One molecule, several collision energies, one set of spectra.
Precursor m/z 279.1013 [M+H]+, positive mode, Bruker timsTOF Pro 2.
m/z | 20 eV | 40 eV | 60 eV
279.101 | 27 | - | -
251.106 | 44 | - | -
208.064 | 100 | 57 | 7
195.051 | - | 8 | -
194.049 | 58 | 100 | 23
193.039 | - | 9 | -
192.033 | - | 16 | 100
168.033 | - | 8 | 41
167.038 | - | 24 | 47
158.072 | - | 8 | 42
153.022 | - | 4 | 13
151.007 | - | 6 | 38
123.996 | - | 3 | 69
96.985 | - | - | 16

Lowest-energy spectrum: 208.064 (C10H11ClN3+) on top. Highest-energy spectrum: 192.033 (C9H7ClN3+) on top.
What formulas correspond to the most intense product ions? 251.106 C12H16ClN4+, 208.064 C10H11ClN3+, 194.049 C9H9ClN3+, 192.033 C9H7ClN3+, 168.033 C7H7ClN3+, 167.038 C8H8ClN2+, 158.072 C9H8N3+, 153.022 C7H6ClN2+. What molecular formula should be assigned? C13H15ClN4O. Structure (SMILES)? CCN1CCN(c2nc(C)c(C#N)cc2Cl)CC1=O.
